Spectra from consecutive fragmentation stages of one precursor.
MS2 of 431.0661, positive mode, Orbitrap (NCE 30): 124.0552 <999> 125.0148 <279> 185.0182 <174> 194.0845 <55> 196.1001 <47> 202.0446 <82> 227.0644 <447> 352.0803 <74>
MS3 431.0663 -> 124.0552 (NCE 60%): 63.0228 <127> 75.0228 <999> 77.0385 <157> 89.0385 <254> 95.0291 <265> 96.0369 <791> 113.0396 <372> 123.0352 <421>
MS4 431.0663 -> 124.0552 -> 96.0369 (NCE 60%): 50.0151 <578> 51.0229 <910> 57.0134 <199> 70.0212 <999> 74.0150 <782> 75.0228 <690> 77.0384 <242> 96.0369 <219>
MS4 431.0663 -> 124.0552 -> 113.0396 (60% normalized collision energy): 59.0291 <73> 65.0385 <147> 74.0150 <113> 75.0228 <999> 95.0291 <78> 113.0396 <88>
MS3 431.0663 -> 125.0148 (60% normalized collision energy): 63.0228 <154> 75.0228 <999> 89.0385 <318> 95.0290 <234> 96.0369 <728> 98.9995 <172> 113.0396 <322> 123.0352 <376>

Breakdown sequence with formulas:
C18H21ClFN2O3S2+ -(C11H14ClNO3S2)-> C7H7FN+ -(CH2N)-> C6H5F+
Q: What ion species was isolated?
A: [M+H]+
Q: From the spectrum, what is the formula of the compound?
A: C18H20ClFN2O3S2
Q: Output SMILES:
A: CS(=O)(=O)N(CC(=O)NCCSCc1cccc(Cl)c1)c1ccc(F)cc1
